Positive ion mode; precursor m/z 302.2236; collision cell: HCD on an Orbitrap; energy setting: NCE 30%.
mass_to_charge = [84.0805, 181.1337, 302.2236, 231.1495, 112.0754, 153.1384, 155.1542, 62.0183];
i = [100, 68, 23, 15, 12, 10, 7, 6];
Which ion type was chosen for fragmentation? [M+H]+. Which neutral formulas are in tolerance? C15H28FN3O2 (-0.8 ppm), C18H27N3O (+3.0 ppm), C17H32ClNO (-3.1 ppm); 5 CHNOPSFCl formulas within 5 ppm. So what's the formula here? C18H27N3O. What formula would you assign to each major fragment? 231.1495 C14H19N2O+; 181.1337 C10H17N2O+; 84.0805 C5H10N+. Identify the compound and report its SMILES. c1(NC(=O)N2CCCC(N3CCCC3)C2)cc(C)ccc1C.
